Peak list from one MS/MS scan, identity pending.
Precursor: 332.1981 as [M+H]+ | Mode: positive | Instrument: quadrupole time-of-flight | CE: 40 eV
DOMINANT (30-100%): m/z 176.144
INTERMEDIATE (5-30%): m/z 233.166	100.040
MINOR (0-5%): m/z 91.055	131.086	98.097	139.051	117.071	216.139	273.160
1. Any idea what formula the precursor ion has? C18H26N3O3+
2. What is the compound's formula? C18H25N3O3
3. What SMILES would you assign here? CC(=O)NCC(=O)NCC(=O)N1CCCC(c2ccccc2)CC1
4. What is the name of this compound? 2-acetamido-N-[2-oxo-2-(4-phenylazepan-1-yl)ethyl]acetamide
